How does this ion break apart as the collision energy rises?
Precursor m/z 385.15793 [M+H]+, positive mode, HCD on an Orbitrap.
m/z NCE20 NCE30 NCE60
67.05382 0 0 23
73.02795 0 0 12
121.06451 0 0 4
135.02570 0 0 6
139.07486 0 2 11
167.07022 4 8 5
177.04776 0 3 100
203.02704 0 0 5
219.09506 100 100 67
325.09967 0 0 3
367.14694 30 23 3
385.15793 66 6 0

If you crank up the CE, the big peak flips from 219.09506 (C12H15N2S+) to 177.04776 (C9H9N2S+).
Q: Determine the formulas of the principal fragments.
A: 367.14694 C21H23N2O2S+; 219.09506 C12H15N2S+; 177.04776 C9H9N2S+; 139.07486 C8H11O2+; 73.02795 C3H5O2+; 67.05382 C5H7+
Q: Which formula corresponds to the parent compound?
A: C21H24N2O3S
Q: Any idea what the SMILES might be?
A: CC(C)c1ccc(-c2csc(NC(=O)C3C4CCC(C4)C3C(=O)O)n2)cc1
